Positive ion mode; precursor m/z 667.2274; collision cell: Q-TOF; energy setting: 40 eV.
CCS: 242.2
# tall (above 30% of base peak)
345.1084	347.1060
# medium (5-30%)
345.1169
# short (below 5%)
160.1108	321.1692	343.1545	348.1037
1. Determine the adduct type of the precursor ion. [2M+Na]+
2. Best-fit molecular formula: C15H19ClN4O2
3. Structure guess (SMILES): CN1CC2CCC(CC1=O)N2C(=O)c1[nH]nc(C2CC2)c1Cl
